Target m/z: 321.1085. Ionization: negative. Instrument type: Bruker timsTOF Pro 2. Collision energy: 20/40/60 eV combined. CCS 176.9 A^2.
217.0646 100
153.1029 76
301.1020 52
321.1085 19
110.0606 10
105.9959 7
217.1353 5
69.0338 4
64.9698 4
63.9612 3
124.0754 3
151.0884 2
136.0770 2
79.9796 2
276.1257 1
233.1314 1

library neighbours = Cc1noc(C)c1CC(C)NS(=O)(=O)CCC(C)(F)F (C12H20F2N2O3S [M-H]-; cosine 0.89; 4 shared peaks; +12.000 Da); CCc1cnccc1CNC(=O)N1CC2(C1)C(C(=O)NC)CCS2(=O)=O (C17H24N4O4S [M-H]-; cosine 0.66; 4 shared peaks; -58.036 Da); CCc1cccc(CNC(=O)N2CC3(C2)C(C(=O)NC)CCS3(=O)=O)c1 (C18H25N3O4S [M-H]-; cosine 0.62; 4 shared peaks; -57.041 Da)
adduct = [M-H]-
candidate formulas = C17H23O2PS (+0.4 ppm), C13H20F2N2O3S (-1.5 ppm), C21H16F2O (-3.6 ppm), C12H19FN2O7 (-5.8 ppm), C13H23FN2O2S2 (-8.4 ppm); 59 CHNOPSFCl formulas within 10 ppm
formula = C13H20F2N2O3S
fragments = 301.1020 C13H18FN2O3S-, 217.0646 C8H13N2O3S-, 153.1029 C8H13N2O-, 110.0606 C6H8NO-, 105.9959 C2H4NO2S-, 64.9698 HO2S-, 63.9612 O2S-
neutral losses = FH (hydrogen fluoride) to 301.1020
rdbe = 4
smiles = c1(C)onc(C)c1CC(C)NS(=O)(=O)CC1CCC1(F)F
